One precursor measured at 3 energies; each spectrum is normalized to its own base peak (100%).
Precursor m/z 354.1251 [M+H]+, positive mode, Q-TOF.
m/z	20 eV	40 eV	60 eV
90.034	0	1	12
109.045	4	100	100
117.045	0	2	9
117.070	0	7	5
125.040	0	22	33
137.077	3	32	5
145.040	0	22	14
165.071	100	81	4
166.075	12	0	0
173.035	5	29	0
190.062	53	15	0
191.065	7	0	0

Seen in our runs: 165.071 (C10H10FO+) tops the low-energy scan, 109.045 (C7H6F+) tops the high-energy scan.
Fragments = 190.062 C9H8N3O2+, 173.035 C9H5N2O2+, 165.071 C10H10FO+, 145.040 C8H5N2O+, 137.077 C9H10F+, 125.040 C7H6FO+, 109.045 C7H6F+
Formula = C19H16FN3O3
Name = N-(7-fluoro-2,3,4,5-tetrahydro-1-benzoxepin-5-yl)-4-oxo-3,4-dihydrophthalazine-1-carboxamide
Smiles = O=C(NC1CCCOc2ccc(F)cc21)c1n[nH]c(=O)c2ccccc12
